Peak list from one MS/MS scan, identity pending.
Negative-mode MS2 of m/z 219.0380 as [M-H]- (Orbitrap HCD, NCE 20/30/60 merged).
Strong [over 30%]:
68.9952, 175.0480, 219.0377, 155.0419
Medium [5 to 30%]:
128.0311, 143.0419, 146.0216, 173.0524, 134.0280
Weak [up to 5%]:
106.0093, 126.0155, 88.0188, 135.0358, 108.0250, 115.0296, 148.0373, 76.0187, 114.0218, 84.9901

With [M-H]- as the ion type, we get M = 219.0380 + 1.0073 = 220.0453.
Entry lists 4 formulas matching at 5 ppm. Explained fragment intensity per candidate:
C6H12N4OS2 +0.1 ppm, 1%
C13H10ClF -1.0 ppm, 0%
C11H6F2N2O +2.1 ppm, 32%
C8H7F3N2O2 -3.1 ppm, 96%
Result: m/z 68.9952 explained (CF3-, C8H7F3N2O2); not explained (C11H6F2N2O).
Preferred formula C8H7F3N2O2 -- -3.1 ppm, RDBE 5, strongest fragment support.
Can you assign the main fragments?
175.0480 C7H6F3N2-, loss of carbon dioxide (CO2)
155.0419 C7H5F2N2-, loss of CHFO2
146.0216 C6H3F3N-, loss of C2H3NO2
143.0419 C6H5F2N2-, loss of C2HFO2
134.0280 C7H3FN2-, loss of CH3F2O2
128.0311 C6H4F2N-, loss of C2H2FNO2
126.0155 C6H2F2N-, loss of C2H4FNO2
106.0093 C6HFN-, loss of C2H5F2NO2
68.9952 CF3-, loss of C7H6N2O2
Putative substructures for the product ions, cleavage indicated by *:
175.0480 *CNc1ccc(C(F)(F)F)cn1
146.0216 *c1ccc(C(F)(F)F)cn1
68.9952 *C(F)(F)F
Taken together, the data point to O=C(O)CNc1ccc(C(F)(F)F)cn1 (C8H7F3N2O2).
